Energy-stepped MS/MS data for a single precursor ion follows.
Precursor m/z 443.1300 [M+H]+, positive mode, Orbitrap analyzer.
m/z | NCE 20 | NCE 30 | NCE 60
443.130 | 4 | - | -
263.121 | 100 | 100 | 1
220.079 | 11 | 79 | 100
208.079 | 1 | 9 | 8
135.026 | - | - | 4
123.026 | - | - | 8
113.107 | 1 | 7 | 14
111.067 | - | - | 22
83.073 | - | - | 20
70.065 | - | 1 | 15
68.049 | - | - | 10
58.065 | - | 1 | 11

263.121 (C14H19N2OS+) rules the low-energy spectrum, and 220.079 (C12H14NOS+) rules the high-energy one.
- what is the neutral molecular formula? C22H23ClN4O2S
- Which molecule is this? 1-(4-{[3-(4-CHLOROPHENYL)-1,2,4-OXADIAZOL-5-YL]METHYL}-1,4-DIAZEPAN-1-YL)-2-(PHENYLSULFANYL)ETHAN-1-ONE
- Deduced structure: c1(-c2noc(CN3CCCN(C(=O)CSc4ccccc4)CC3)n2)ccc(Cl)cc1
